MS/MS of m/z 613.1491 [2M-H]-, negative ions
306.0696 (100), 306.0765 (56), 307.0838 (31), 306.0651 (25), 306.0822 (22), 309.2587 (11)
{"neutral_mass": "307.0791", "formula": "C14H14FN3O2S", "instrument": "Bruker timsTOF Pro 2", "collision_energy": "20 eV", "ccs": "234.0"}
